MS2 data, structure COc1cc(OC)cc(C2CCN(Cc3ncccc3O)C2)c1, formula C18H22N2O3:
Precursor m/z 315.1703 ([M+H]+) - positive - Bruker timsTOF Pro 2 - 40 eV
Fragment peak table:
80.0496 27
108.0447 100
138.0680 7
151.0761 15
160.0884 5
165.0920 7
176.0828 6
179.1071 31
191.1075 32
203.1077 6
208.1340 14
220.1339 27
Ion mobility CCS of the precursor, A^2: 181.6
